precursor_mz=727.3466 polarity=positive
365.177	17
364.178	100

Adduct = [2M+H]+
Formula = C20H21N5O2
Instrument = Bruker timsTOF Pro 2
Collision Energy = 40 eV
Ccs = 281.5
